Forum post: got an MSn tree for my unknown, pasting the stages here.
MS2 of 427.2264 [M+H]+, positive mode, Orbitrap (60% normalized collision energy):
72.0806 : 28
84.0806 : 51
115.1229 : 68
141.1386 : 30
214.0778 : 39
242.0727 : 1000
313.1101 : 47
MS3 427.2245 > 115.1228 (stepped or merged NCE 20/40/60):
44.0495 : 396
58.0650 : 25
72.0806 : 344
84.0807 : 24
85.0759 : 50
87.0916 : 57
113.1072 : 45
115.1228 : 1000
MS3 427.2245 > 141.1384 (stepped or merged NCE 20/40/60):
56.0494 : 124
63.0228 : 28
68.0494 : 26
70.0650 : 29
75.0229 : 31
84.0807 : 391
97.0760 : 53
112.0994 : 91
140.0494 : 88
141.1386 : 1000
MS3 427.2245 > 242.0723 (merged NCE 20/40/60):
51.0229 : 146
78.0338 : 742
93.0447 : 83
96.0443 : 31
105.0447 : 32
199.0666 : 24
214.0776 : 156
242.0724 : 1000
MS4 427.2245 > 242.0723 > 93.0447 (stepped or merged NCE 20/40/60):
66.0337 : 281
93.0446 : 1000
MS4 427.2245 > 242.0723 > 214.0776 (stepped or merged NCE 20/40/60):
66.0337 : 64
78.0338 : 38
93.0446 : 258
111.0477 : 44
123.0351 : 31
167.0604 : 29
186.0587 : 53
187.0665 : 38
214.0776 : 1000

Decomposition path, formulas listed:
C22H28FN6O2+ -(C16H13FN4O2)-> C6H15N2+
C22H28FN6O2+ -(C14H11FN4O2)-> C8H17N2+
C22H28FN6O2+ -(C9H19N3O)-> C13H9FN3O+ -(C8H4FNO)-> C5H5N2+
C22H28FN6O2+ -(C9H19N3O)-> C13H9FN3O+ -(CO)-> C12H9FN3+
Which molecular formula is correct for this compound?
C22H27FN6O2
Annotation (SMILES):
CCN1CCN(CCNC(=O)Cn2c(=O)n(-c3ccc(F)cc3)c3ncccc32)CC1
Name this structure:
N-[2-(4-ETHYLPIPERAZIN-1-YL)ETHYL]-2-[3-(4-FLUOROPHENYL)-2-OXO-1H,2H,3H-IMIDAZO[4,5-B]PYRIDIN-1-YL]ACETAMIDE
